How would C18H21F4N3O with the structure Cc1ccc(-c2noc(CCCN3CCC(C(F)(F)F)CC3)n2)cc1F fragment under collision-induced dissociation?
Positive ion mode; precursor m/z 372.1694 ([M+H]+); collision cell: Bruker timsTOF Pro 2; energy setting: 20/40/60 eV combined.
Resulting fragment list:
69.034   5
71.050   6
109.045   10
149.051   7
152.069   14
154.084   7
162.071   3
166.085   12
177.046   22
191.099   5
219.093   14
222.111   62
372.170   100
Collision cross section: 178.2
